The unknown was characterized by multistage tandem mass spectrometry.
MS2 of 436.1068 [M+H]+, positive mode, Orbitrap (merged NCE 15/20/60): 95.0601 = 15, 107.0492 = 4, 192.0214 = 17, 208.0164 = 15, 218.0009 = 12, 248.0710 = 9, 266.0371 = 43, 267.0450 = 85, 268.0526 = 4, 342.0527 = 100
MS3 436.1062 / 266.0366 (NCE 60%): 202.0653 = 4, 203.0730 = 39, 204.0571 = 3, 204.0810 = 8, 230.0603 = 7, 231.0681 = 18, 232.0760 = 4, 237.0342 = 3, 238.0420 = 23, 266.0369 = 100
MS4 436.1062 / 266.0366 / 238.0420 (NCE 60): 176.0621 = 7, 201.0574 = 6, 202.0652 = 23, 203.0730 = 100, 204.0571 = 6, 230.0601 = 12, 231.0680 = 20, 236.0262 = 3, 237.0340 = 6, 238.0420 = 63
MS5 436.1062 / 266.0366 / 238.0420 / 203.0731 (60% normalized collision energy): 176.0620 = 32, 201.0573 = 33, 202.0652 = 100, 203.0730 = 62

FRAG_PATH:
C23H19ClN3O4+, minus C7H10N2O3 gives C16H9ClNO+, minus CO gives C15H9ClN+, minus Cl gives C15H9N+
1. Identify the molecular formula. C23H18ClN3O4
2. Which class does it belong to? Hydroxyquinolines
3. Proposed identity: Mcl1-IN-1
4. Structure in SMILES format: O=C(O)COc1ccccc1C(Nc1ccccn1)c1cc(Cl)c2cccnc2c1O
